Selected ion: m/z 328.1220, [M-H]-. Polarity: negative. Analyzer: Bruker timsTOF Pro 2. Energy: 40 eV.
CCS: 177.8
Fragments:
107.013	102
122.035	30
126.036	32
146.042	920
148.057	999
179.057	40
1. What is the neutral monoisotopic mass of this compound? 329.1288
2. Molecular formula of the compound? C16H16FN5O2
3. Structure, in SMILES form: CNC(=O)Cn1cc(NC(=O)Cc2c[nH]c3cc(F)ccc23)cn1
